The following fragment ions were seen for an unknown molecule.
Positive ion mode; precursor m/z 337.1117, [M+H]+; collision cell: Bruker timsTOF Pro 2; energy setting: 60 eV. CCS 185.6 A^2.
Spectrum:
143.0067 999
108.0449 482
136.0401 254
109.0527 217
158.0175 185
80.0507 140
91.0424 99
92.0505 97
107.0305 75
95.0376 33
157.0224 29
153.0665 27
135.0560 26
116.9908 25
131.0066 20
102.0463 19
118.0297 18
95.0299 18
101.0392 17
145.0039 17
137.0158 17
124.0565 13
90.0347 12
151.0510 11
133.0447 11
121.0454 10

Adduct [M+H]+ -> M = 337.1117 - 1.0073 = 336.1044 Da
Accurate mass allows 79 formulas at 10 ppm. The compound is C17H18ClFN2O2 (+1.0 ppm, 9 rings plus double bonds).
Diagnostic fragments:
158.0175 C7H6ClFN+, loss of C10H13NO2
143.0067 C7H5ClF+, loss of C10H14N2O2
136.0401 C7H6NO2+, loss of C10H13ClFN
108.0449 C6H6NO+, loss of C11H13ClFNO
107.0305 C7H4F+, loss of C10H15ClN2O2
What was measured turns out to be Cc1cc(=O)[nH]cc1C(=O)NC(c1ccc(Cl)cc1F)C(C)C, i.e. C17H18ClFN2O2.
